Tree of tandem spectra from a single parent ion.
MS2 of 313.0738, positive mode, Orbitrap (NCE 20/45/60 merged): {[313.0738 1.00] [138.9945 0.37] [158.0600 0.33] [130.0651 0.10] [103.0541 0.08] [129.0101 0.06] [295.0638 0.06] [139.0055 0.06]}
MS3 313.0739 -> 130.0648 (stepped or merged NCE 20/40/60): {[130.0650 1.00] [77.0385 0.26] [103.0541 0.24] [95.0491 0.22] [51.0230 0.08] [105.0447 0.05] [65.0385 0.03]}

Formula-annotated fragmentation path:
C17H14ClN2O2+ -(C8H6ClNO2)-> C9H8N+
What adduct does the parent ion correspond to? [M+H]+. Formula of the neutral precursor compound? C17H13ClN2O2. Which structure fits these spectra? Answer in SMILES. O=C(NCc1cncc(-c2ccco2)c1)c1cccc(Cl)c1.
